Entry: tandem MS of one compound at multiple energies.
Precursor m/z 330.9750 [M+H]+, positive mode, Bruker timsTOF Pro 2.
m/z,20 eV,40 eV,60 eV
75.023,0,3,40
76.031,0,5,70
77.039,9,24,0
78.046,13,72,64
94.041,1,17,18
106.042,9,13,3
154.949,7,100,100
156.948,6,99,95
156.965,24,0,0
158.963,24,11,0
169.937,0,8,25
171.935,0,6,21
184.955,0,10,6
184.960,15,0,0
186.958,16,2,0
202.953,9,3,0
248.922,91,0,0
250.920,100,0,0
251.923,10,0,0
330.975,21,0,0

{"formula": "C11H11BrN2O3S", "smiles": "COc1ccc(Br)cc1S(=O)(=O)n1ccc(C)n1"}
